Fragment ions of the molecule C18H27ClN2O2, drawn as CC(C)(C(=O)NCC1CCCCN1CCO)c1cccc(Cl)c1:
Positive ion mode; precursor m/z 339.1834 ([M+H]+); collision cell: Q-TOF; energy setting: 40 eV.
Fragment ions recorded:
74.061 6
79.055 5
81.071 17
88.076 6
98.097 4
124.113 5
125.016 25
142.123 43
153.047 100
321.173 4
339.184 14
Ion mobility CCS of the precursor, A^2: 181.0
